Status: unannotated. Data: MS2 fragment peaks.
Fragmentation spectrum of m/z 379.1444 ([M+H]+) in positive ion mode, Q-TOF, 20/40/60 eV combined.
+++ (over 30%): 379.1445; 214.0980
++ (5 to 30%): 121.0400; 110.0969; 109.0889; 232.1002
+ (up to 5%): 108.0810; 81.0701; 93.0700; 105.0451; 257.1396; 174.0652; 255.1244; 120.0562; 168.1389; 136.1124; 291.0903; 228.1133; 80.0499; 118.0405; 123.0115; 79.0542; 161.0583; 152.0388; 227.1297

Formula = C17H22N4O4S
Smiles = COCCS(=O)(=O)N1CC2CCCC2(c2nc(-c3cccnc3)no2)C1
Name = 3-{5-[(3aS,6aS)-2-(2-methoxyethanesulfonyl)-octahydrocyclopenta[c]pyrrol-3a-yl]-1,2,4-oxadiazol-3-yl}pyridine
